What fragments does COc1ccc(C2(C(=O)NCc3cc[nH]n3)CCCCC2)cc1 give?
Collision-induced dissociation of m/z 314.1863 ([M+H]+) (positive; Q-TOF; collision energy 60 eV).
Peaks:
77.039; 8 C6H5+ / 78.046; 5 C6H6+ / 91.055; 10 C7H7+ / 121.065; 100 C8H9O+ / 147.081; 3 C10H11O+
